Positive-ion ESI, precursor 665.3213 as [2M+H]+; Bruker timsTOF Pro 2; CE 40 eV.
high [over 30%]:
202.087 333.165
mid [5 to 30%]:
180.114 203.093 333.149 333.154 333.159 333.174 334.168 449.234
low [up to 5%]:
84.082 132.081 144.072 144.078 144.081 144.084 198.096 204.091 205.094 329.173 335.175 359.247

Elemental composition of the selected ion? C36H49N4O4S2+. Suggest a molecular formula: C18H24N2O2S. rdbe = 8. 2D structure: CC(=O)N1CCCc2cc(C(=O)N3CCSC(C)C3C)ccc21. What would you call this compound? 1-[6-(2,3-dimethylthiomorpholine-4-carbonyl)-1,2,3,4-tetrahydroquinolin-1-yl]ethan-1-one.
